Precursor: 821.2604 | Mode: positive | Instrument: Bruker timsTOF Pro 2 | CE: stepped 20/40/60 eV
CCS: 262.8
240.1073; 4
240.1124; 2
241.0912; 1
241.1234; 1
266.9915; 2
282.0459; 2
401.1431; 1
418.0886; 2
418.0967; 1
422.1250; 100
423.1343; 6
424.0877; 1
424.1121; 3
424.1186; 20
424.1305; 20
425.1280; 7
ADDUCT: [2M+Na]+
NEUTRAL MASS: 399.1350
FORMULA: C21H22ClN3O3
PRECURSOR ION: C42H44Cl2N6NaO6+
SMILES: c1(OC)ccc(Cl)cc1CC(=O)N(Cc1nc2ccccc2c(=O)[nH]1)C(C)C
